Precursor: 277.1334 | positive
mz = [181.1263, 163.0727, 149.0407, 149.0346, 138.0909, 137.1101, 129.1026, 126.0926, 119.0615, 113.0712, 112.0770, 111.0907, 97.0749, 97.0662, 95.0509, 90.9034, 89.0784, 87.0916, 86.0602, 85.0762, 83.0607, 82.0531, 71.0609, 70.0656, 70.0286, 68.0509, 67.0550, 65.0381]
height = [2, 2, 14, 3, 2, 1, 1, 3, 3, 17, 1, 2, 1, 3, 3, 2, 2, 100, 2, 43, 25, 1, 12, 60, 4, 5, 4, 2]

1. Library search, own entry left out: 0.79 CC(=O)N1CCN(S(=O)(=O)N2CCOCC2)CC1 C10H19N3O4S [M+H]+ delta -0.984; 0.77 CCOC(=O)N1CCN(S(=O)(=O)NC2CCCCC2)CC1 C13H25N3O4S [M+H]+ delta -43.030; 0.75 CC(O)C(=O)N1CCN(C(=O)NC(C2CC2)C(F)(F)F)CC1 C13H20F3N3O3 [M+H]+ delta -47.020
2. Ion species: [M+H]+
3. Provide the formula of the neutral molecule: C10H20N4O3S
4. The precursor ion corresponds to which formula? C10H21N4O3S+
5. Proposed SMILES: C(=O)(CC1(N)CCC1)N1CCN(S(N)(=O)=O)CC1
6. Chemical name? 4-[2-(1-aminocyclobutyl)acetyl]piperazine-1-sulfonamide
7. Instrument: Bruker timsTOF Pro 2
8. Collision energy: 60 eV
9. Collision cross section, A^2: 156.6
